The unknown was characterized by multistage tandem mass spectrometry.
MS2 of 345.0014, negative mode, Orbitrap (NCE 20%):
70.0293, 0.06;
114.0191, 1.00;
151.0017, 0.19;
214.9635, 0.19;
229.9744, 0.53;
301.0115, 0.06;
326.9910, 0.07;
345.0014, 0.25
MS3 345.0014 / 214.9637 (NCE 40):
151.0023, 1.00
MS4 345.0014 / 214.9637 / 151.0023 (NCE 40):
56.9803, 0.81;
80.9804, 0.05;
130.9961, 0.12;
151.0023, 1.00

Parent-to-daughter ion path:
C12H10FN2O5S2-, minus C4H6N2O3 gives C8H4FO2S2-, minus O2S gives C8H4FS-
- How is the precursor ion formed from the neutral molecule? [M-H]-
- Which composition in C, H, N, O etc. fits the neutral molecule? C12H11FN2O5S2
- SMILES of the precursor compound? NC(=O)CC(NS(=O)(=O)c1cc2cc(F)ccc2s1)C(=O)O
- Compound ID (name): (2S)-3-carbamoyl-2-(5-fluoro-1-benzothiophene-2-sulfonamido)propanoic acid
